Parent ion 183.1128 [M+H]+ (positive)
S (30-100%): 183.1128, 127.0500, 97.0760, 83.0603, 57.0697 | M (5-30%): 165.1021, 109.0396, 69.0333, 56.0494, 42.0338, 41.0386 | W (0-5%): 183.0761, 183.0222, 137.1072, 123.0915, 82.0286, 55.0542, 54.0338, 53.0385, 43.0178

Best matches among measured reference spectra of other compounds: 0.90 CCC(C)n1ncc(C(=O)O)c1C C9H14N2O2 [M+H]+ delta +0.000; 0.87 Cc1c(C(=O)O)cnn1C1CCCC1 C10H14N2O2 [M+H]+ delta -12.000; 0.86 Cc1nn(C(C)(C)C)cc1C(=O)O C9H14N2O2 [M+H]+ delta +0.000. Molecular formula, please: C9H14N2O2. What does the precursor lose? C4H8 (butene) to 127.0500. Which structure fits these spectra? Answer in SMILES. Cc1c(C(=O)O)cnn1CC(C)C. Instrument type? Orbitrap ID-X, MSn scans merged into one pseudo-MS2. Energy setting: stepped or merged NCE 20/30/40/60.
